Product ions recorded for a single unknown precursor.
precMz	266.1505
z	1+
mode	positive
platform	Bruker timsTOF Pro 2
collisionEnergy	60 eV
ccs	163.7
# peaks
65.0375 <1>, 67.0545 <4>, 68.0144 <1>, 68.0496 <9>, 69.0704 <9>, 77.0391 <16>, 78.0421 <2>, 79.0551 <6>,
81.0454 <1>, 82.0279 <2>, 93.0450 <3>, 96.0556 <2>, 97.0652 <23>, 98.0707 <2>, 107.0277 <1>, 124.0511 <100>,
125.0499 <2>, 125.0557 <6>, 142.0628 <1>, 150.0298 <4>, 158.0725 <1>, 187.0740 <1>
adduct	[M+H]+
formula	C13H19N3O3
smiles	CCOC(=O)c1cn(C)nc1NC(=O)C1CC1(C)C
